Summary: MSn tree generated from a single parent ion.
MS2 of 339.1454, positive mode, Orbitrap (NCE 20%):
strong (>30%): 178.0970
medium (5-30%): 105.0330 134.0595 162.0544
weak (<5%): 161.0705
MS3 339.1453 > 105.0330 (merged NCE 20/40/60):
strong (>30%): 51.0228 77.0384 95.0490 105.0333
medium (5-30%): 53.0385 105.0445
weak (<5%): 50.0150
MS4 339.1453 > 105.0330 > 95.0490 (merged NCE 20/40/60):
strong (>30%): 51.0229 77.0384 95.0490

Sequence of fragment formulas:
C18H19N4O3+ -(C11H14N4O2)-> C7H5O+
- Adduct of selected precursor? [M+H]+
- Assigned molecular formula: C18H18N4O3
- Inferred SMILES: CC(=O)Nc1ccc(C=NNC(=O)CNC(=O)c2ccccc2)cc1
